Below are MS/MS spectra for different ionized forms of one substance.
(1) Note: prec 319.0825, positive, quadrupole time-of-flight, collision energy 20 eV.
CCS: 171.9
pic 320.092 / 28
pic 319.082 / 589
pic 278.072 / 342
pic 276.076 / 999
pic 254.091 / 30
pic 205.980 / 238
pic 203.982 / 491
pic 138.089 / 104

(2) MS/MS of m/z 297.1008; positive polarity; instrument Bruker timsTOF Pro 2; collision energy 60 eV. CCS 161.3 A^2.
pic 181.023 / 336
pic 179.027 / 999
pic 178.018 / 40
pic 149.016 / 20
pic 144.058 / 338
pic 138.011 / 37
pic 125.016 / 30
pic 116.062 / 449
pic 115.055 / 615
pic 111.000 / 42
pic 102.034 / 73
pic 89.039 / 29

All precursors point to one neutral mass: 296.0933 from 319.0825 as [M+Na]+, 296.0935 from 297.1008 as [M+H]+.
- Suggest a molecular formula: C14H17ClN2O3
- Fragment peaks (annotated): from the [M+Na]+ precursor, 276.076 C13H16ClNNaO2+, 203.982 C8H4ClNNaO2+, 138.089 C6H13NNaO+
- Output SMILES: COCCN1C(=O)NC2CC1(C)Oc1c(Cl)cccc12
